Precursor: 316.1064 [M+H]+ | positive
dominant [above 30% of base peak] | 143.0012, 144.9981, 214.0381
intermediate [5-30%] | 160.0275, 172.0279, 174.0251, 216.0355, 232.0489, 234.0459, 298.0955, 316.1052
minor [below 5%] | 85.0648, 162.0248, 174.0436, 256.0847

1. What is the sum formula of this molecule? C13H18ClN3O4
2. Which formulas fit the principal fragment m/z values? 232.0489 C8H11ClN3O3+, 214.0381 C8H9ClN3O2+, 172.0279 C6H7ClN3O+, 160.0275 C5H7ClN3O+, 143.0012 C5H4ClN2O+
3. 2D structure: O=C(c1nn(C)cc1Cl)N(CCC(=O)O)C1CCOCC1
4. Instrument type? Bruker timsTOF Pro 2
5. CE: stepped 20/40/60 eV
6. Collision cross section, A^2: 167.5
